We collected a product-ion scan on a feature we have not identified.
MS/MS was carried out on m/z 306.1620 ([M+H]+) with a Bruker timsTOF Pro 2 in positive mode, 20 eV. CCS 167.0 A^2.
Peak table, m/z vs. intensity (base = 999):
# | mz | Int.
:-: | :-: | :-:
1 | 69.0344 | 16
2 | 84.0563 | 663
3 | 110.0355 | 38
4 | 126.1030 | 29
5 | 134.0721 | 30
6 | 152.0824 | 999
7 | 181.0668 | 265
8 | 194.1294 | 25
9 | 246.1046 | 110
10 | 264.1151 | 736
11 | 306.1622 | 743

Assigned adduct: [M+H]+. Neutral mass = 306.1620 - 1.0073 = 305.1547 Da.
Accurate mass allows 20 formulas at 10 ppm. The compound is C16H20FN3O2 (+2.5 ppm, 8 rings plus double bonds).
Proposed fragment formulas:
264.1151 C13H15FN3O2+, loss of C3H6
246.1046 C13H13FN3O+, loss of C3H8O
152.0824 C7H10N3O+, loss of C9H11FO
Output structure C1COCCN1C(C(=O)NCC(C)C#N)c1cccc(F)c1, formula C16H20FN3O2.
